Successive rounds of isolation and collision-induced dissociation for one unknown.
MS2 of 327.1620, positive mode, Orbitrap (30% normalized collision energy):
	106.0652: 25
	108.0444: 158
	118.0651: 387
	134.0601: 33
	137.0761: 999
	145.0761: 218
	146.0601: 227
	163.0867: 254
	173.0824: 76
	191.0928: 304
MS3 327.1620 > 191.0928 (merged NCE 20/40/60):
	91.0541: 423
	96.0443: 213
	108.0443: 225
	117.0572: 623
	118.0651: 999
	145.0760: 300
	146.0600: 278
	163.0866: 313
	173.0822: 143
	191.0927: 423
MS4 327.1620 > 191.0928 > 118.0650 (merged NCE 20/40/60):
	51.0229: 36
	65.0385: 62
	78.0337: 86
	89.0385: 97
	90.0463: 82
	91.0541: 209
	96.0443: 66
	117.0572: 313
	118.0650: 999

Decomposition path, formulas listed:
C18H20FN4O+ -(C9H9F)-> C9H11N4O+
Which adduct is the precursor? [M+H]+. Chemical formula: C18H19FN4O. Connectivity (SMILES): Cc1cc(F)ccc1C(C)n1cc(CC(O)c2ccccn2)nn1.
